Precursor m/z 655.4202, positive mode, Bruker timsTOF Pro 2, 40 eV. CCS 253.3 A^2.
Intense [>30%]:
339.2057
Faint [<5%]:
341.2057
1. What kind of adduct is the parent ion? [2M+Na]+
2. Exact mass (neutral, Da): 316.2151
3. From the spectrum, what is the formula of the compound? C19H28N2O2
